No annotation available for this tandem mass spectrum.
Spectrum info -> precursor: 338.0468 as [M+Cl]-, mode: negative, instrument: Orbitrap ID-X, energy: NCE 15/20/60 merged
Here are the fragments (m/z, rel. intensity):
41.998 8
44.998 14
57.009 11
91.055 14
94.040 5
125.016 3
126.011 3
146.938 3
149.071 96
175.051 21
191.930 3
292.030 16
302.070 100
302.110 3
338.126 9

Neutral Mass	303.0775
Precursor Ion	C15H14Cl2N3O2-
Formula	C15H14ClN3O2
Groups	amide; urea; benzene ring; aryl chloride
Name	N-(3-chlorophenyl)-2-(phenylacetyl)hydrazinecarboxamide
Smiles	O=C(Cc1ccccc1)NNC(=O)Nc1cccc(Cl)c1
